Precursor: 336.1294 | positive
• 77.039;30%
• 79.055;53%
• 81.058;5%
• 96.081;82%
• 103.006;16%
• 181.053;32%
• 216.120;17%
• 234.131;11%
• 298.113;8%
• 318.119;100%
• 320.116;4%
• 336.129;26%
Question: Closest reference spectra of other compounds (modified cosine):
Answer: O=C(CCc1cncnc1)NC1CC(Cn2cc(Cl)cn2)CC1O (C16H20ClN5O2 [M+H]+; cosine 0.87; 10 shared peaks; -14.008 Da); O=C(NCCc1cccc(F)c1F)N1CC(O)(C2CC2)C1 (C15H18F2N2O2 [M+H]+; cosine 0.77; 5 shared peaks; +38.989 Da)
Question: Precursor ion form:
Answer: [M+H]+
Question: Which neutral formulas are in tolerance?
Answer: C14H20ClF2N3O2 (+2.7 ppm), C9H23ClFN5O3S (+8.1 ppm), C19H20ClF2N (-9.3 ppm); 57 CHNOPSFCl formulas within 10 ppm
Question: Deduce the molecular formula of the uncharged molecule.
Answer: C14H20ClF2N3O2
Question: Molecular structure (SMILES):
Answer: CCC(F)(F)CC(=O)NC1CC(Cn2cc(Cl)cn2)CC1O
Question: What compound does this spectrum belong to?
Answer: rac-N-[(1R,2R)-4-[(4-chloro-1H-pyrazol-1-yl)methyl]-2-hydroxycyclopentyl]-3,3-difluoropentanamide
Question: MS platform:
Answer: Bruker timsTOF Pro 2
Question: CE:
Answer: stepped 20/40/60 eV
Question: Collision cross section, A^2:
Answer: 173.8
